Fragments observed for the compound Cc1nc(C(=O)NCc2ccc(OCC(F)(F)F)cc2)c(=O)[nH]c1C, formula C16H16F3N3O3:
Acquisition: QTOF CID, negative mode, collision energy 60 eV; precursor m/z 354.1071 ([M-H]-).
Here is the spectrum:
120.0454 , 1000 "C7H6NO-"
123.0566 , 222 "C6H7N2O-"
118.0303 , 159 "C7H4NO-"
93.0356 , 128
122.0482 , 50 "C6H6N2O-"
148.0511 , 26 "C7H6N3O-"
CCS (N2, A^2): 191.4
